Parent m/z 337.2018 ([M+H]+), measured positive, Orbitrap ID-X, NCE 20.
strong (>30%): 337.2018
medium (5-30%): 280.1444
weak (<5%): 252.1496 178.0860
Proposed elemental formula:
C20H24N4O
Annotate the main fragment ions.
280.1444 C17H18N3O+
Deduced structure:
Cc1ccccc1-c1ccc(N2CCC(C(=O)NC3CC3)CC2)nn1
